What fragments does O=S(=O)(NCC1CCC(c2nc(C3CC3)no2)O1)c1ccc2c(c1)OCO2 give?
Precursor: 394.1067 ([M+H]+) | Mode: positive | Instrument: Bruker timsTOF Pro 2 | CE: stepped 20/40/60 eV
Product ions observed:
82.066:7[C5H8N+] 83.049:3[C5H7O+] 121.029:67[C7H5O2+] 137.024:20 168.996:7[C7H5O3S+] 184.991:45[C7H5O4S+] 192.113:3[C10H14N3O+] 202.018:7[C7H8NO4S+] 240.033:2[C10H10NO4S+] 272.071:5[C10H14N3O4S+] 284.060:34[C12H14NO5S+] 394.108:100[C17H20N3O6S+]
CCS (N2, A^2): 184.8
